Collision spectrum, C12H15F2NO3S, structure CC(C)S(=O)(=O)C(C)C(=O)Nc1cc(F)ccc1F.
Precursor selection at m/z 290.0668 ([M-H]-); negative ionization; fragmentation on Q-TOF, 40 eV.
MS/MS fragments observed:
```
63.9638 (38) [O2S-]
93.0022 (100) [C2H5O2S-]
107.0164 (4) [C3H7O2S-]
128.0316 (20) [C6H4F2N-]
```
